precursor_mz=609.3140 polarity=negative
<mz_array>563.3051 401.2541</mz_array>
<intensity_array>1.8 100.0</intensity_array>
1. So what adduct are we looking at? [M+HCOO]-
2. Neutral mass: 564.3159
3. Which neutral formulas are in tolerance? C28H44N4O8 (-0.2 ppm), C22H51ClFN6O3PS (+0.8 ppm), C29H48N4O3S2 (-1.7 ppm), C31H43F3N2O4 (-3.0 ppm), C22H48ClF2N6O4P (+4.7 ppm); 140 CHNOPSFCl formulas within 5 ppm
4. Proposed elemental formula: C28H44N4O8
5. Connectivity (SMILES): Cc1cc(OCCCNCC(C)(C)C(N)=O)ccc1Cc1c(OC2OC(CO)C(O)C(O)C2O)n[nH]c1C(C)C
6. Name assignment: Mizagliflozin
7. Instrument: Orbitrap ID-X
8. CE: 15% (normalized)
